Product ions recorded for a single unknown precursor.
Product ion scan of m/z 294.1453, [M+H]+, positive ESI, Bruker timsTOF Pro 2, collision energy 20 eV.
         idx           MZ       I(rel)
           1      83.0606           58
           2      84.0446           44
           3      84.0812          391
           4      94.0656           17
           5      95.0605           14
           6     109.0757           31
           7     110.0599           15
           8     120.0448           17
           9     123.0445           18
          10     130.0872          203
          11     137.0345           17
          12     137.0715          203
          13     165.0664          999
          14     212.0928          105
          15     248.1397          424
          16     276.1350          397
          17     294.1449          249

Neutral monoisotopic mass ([M+H]+): 294.1453 - 1.0073 = 293.1380 Da
Formula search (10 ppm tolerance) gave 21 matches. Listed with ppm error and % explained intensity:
C14H19N3O4 +1.6 ppm, 100%
C11H20FN3O5 -2.3 ppm, 54%
C12H21F2N3OS +2.3 ppm, 43%
C9H20ClN7O2 +4.5 ppm, 55%
C8H20N7O3P +5.1 ppm, 65%
C14H19N3O4 was retained as the molecular formula: +1.6 ppm, RDBE 7, best fragment agreement.
Sub-formulas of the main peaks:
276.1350 C14H18N3O3+, loss of water (H2O)
248.1397 C13H18N3O2+, loss of formic acid (or H2O + CO) (CH2O2)
165.0664 C8H9N2O2+, loss of C6H11NO2
137.0715 C7H9N2O+, loss of C7H11NO3
130.0872 C6H12NO2+, loss of C8H8N2O2
109.0757 C6H9N2+, loss of C8H11NO4
84.0812 C5H10N+, loss of C9H10N2O4; tetrahydropyridinium (piperidine type)
84.0446 C4H6NO+, loss of C10H14N2O3
83.0606 C4H7N2+, loss of C10H13NO4
Proposed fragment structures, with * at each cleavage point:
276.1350 *C(=O)C1CCCCN1C(=O)CCc1nc(C2CC2)no1
248.1397 *C1CCCCN1C(=O)CCc1nc(C2CC2)no1
165.0664 *C(=O)CCc1nc(C2CC2)no1
137.0715 *CCc1nc(C2CC2)no1
Verdict: O=C(O)C1CCCCN1C(=O)CCc1nc(C2CC2)no1 (formula C14H19N3O4).
